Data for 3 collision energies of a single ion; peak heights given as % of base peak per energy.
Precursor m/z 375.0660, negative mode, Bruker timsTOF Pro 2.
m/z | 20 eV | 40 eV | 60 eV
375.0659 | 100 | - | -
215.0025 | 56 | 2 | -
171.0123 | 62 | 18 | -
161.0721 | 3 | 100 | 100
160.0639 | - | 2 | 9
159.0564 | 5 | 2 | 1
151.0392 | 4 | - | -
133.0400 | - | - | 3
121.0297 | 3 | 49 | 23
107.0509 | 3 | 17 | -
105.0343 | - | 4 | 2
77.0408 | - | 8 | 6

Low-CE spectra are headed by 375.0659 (C17H15N2O6S-); high-CE spectra are headed by 161.0721 (C9H9N2O-).
{"adduct": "[M-H]-", "fragments": "215.0025 C8H7O5S-; 171.0123 C7H7O3S-; 161.0721 C9H9N2O-; 121.0297 C7H5O2-; 107.0509 C7H7O-", "formula": "C17H16N2O6S", "smiles": "COc1ccc(C(=O)O)cc1S(=O)(=O)Nc1ccc2c(c1)CCC(=O)N2", "name": "4-methoxy-3-[(2-oxo-1,2,3,4-tetrahydroquinolin-6-yl)sulfamoyl]benzoic acid"}
